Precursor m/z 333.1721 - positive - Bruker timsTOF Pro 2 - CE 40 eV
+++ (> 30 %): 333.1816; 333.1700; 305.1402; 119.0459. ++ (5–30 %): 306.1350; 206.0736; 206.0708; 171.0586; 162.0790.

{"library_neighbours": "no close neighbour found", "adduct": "[M+Na]+", "candidate_formulas": "C15H32ClO2P (+0.1 ppm), C16H32Cl2O (-0.5 ppm), C15H26N4OS (+0.5 ppm), C11H26N4O6 (-7.6 ppm); 19 CHNOPSFCl formulas within 10 ppm", "formula": "C15H26N4OS", "fragments": "305.1402 C13H22N4NaOS+; 119.0459 C6H8NaO+", "smiles": "CSc1nnc(CCCNC(=O)C2CCC2)n1CC(C)C"}
